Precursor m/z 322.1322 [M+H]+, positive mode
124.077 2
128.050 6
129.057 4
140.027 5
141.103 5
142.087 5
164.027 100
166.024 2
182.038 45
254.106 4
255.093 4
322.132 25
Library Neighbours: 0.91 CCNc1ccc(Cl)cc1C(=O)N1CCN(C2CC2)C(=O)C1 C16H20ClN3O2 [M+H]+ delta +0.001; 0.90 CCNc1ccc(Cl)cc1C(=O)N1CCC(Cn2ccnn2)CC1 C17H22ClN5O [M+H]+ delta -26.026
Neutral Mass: 321.1244
Candidate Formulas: C16H20ClN3O2 (+1.6 ppm), C14H24FNO2S2 (+5.2 ppm), C17H23NOS2 (+8.8 ppm); 45 CHNOPSFCl formulas within 10 ppm
Formula: C16H20ClN3O2
Fragments: 254.106 C12H17ClN3O+; 182.038 C9H9ClNO+; 164.027 C9H7ClN+; 141.103 C7H13N2O+; 140.027 C7H7ClN+; 129.057 C9H7N+; 128.050 C9H6N+
Rdbe: 8
Groups: amide; aniline nitrogen; benzene ring; aryl chloride
Smiles: CCNc1ccc(Cl)cc1C(=O)N1CC(NC(=O)C2CC2)C1
Instrument: Bruker timsTOF Pro 2
Collision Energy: stepped 20/40/60 eV
Ccs: 171.5
